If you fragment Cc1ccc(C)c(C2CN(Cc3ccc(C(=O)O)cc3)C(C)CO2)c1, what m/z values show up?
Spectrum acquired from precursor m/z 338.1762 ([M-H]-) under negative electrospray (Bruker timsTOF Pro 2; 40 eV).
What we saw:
147.0816 | 1.00; 236.1440 | 0.89; 119.0870 | 0.37; 132.0820 | 0.21; 118.0650 | 0.16
105.0711 | 0.16; 91.0551 | 0.12; 129.0713 | 0.11; 133.0657 | 0.07; 338.1758 | 0.05
294.1880 | 0.05; 77.0402 | 0.03
CCS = 199.8
